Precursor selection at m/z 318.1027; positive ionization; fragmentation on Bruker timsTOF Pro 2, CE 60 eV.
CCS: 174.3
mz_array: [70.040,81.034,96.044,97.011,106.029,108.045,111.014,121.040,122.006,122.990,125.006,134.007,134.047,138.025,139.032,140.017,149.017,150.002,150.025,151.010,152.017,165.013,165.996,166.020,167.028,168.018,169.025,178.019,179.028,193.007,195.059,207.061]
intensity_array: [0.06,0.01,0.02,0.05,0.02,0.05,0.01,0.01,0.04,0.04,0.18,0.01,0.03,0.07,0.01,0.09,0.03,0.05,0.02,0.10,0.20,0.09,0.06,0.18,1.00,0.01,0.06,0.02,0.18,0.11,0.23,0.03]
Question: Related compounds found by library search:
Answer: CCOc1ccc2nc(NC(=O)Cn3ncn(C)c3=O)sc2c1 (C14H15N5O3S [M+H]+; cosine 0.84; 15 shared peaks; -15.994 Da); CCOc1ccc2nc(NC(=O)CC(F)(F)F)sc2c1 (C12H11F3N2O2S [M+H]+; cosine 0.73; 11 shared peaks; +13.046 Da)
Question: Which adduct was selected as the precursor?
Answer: [M+H]+
Question: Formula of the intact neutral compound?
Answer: C14H15N5O2S
Question: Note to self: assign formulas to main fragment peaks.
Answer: 195.059 C9H11N2OS+; 193.007 C8H5N2O2S+; 179.028 C8H7N2OS+; 167.028 C7H7N2OS+; 165.013 C7H5N2OS+; 152.017 C7H6NOS+; 138.025 C6H6N2S+; 70.040 C2H4N3+
Question: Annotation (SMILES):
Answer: c1(NC(=O)CCn2cncn2)nc2ccc(OCC)cc2s1
